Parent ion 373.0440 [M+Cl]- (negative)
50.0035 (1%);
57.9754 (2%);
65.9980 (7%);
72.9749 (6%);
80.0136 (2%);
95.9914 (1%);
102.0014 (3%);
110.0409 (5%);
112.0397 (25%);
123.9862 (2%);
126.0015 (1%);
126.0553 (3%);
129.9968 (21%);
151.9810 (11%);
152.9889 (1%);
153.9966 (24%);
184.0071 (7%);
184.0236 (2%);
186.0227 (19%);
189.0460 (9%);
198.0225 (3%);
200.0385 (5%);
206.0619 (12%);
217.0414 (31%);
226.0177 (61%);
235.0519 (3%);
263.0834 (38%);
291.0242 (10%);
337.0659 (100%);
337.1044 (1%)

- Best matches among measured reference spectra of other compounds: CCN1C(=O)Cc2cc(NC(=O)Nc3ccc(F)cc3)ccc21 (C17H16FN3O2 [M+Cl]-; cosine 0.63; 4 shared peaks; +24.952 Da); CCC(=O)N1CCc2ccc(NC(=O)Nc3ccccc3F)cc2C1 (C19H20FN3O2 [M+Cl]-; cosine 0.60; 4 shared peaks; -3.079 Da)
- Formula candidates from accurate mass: C8H21ClFN4O3PS (+0.4 ppm), C11H18ClF3O6 (+0.6 ppm), C18H14F4S (-1.9 ppm), C15H15FN2O4S (+2.8 ppm), C12H14ClF3N4O2 (-3.4 ppm); 55 CHNOPSFCl formulas within 5 ppm
- What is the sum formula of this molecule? C15H15FN2O4S
- Elucidated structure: CCOC(=O)C=C1SCC(=O)N1CC(=O)Nc1cccc(F)c1
- MS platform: Orbitrap ID-X, MSn scans merged into one pseudo-MS2
- CE: stepped or merged NCE 15/20/40/60
